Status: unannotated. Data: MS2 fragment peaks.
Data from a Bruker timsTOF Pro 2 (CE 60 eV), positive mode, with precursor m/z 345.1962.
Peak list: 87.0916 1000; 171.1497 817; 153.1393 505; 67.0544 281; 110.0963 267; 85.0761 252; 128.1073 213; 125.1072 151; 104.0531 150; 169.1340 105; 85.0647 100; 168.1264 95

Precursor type [M+H]+; M(neutral) = 345.1962 - 1.0073 = 344.1889 Da.
Of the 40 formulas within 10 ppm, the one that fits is C15H28N4O3S (+2.1 ppm, RDBE 4).
Main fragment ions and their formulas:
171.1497 C9H19N2O+, loss of C6H10N2O2S
153.1393 C9H17N2+, loss of C6H12N2O3S
110.0963 C7H12N+, loss of C8H17N3O3S
87.0916 C4H11N2+, loss of C11H18N2O3S
67.0544 C5H7+, loss of C10H22N4O3S
Give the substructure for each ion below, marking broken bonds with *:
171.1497 *N1CCN(C2CCCC2O)CC1
153.1393 *C1CCCC1N1CCN(*)CC1
87.0916 *N1CCN(*)CC1
67.0544 *C1CCCC1*
Verdict: CSCCC(NC(N)=O)C(=O)N1CCN(C2CCCC2O)CC1 (formula C15H28N4O3S).
